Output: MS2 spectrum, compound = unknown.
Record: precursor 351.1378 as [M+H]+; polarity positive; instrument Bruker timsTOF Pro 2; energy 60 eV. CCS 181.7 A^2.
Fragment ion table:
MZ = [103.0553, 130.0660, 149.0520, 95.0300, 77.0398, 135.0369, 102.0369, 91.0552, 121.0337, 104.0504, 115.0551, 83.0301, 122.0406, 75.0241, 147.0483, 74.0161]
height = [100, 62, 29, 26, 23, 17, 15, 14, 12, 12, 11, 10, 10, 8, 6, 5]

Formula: C18H15FN6O
Smiles: Fc1ccccc1-c1noc(Cn2nnnc2CCc2ccccc2)n1
